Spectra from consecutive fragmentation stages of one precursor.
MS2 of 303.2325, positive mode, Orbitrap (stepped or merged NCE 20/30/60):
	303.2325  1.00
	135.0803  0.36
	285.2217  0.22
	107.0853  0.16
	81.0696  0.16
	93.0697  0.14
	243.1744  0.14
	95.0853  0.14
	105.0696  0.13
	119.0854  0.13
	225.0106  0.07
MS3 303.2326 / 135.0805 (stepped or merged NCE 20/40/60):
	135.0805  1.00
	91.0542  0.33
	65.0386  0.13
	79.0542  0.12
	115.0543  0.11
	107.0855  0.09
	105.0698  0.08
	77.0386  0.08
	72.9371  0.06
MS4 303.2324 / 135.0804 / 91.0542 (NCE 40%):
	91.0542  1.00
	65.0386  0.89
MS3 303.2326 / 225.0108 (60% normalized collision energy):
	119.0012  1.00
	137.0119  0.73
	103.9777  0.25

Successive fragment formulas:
C20H31O2+, minus C11H20O gives C9H11O+, minus C2H4O gives C7H7+
1. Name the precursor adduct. [M+H-H2O]+
2. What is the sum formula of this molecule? C20H32O3
3. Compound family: Diterpenoids
4. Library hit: DITERPENE DERIV 329
5. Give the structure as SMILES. CC1=CC(=O)CC2C1(C)CCC(C)C2(C)CCC(C)CC(=O)O
6. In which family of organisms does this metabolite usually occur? Asteraceae
